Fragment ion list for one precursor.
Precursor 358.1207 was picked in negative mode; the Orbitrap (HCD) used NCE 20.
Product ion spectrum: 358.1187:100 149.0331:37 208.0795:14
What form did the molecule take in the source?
[M-H]-
Write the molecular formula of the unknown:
C16H20F3N3OS
2D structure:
CC(C)CC(C)c1sccc1NC(=O)c1cn(C)nc1C(F)(F)F
Proposed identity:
Penthiopyrad
